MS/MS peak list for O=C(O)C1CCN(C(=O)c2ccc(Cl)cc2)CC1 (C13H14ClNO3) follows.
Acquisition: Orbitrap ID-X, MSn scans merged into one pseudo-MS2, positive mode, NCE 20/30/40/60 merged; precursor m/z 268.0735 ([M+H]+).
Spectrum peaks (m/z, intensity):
INTENSE:
75.0228 [C6H3+] / 129.0101 / 138.9944 [C7H4ClO+] / 139.0055
MODERATE:
74.0150 [C6H2+] / 94.0412 / 110.9995 [C6H4Cl+] / 268.0731 [C13H15ClNO3+]
